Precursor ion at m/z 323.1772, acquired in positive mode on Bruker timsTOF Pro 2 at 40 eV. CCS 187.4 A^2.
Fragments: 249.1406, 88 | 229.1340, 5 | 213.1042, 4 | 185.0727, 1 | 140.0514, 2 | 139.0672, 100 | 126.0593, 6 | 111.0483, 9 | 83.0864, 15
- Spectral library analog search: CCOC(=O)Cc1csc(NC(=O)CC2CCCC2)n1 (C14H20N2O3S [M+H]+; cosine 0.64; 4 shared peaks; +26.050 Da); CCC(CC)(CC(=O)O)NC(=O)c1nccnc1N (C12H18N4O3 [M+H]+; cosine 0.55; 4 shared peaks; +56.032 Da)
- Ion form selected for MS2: [M+H]+
- Formulas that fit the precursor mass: C10H23FN8OS (-0.1 ppm), C17H23FN2O3 (+2.0 ppm), C16H28ClFO3 (-3.7 ppm), C20H22N2O2 (+5.6 ppm), C12H26N4O4S (+7.6 ppm); 28 CHNOPSFCl formulas within 10 ppm
- Composition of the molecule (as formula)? C17H23FN2O3
- Which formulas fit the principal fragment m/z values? 249.1406 C14H18FN2O+, 229.1340 C14H17N2O+, 213.1042 C10H14FN2O2+, 139.0672 C7H8FN2+, 126.0593 C6H7FN2+, 111.0483 C6H6FN+, 83.0864 C6H11+
- What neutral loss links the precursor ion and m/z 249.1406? C3H6O2
- Anyone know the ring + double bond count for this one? 7
- Resolved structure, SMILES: CCOC(=O)CNc1ccc(F)c(NC(=O)C2CCCCC2)c1
